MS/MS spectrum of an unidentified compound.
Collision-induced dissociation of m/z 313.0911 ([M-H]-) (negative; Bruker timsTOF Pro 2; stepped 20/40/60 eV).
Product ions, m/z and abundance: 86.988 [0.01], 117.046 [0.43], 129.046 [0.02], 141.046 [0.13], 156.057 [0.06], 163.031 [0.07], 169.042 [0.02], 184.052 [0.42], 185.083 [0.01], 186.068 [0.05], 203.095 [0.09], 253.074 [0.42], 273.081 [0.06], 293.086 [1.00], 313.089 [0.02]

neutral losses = FH (hydrogen fluoride) to 293.086
formula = C13H13F3N4O2
smiles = O=C(CC(F)(F)F)NCCNC(=O)c1[nH]nc2ccccc12
